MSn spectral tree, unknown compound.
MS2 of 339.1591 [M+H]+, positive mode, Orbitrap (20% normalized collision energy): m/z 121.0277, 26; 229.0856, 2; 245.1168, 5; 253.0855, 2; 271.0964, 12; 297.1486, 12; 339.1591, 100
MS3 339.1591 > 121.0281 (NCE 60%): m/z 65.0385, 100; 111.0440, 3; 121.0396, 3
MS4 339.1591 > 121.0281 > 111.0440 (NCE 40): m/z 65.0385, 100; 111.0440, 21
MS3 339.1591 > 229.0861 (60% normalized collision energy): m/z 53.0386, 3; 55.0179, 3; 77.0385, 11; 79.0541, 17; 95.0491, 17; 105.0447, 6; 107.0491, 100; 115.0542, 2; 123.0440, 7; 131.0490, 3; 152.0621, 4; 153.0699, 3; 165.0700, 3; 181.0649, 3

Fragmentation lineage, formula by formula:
C21H23O4+ -(C14H18O2)-> C7H5O2+
C21H23O4+ -(C7H10O)-> C14H13O3+
Formula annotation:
C21H22O4
Predicted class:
Phenylpropanoids and polyketides > Linear 1,3-diarylpropanoids > Chalcones and dihydrochalcones
2D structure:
C(=C)C(C)(C)c1cc(C=CC(=O)c2ccc(OC)cc2)c(O)cc1O
